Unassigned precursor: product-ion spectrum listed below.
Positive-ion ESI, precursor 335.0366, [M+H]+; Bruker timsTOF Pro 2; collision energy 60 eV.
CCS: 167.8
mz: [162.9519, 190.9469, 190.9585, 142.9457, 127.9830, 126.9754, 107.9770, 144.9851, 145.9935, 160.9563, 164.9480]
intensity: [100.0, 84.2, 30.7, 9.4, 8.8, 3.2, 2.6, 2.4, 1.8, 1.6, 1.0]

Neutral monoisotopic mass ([M+H]+): 335.0366 - 1.0073 = 334.0293 Da
formula_candidates=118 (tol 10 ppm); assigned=C13H13Cl2FN2O3; error=+1.8 ppm; rdbe=7
Top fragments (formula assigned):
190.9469 C7H2Cl2FO+, loss of C6H12N2O2
162.9519 C6H2Cl2F+, loss of C7H12N2O3
127.9830 C6H2ClF+, loss of C7H12ClN2O3
126.9754 C6HClF+, loss of C7H13ClN2O3
Assigned: 1-(2,4-dichloro-5-fluorobenzoyl)-3-hydroxypiperidine-3-carboxamide / C13H13Cl2FN2O3 / NC(=O)C1(O)CCCN(C(=O)c2cc(F)c(Cl)cc2Cl)C1
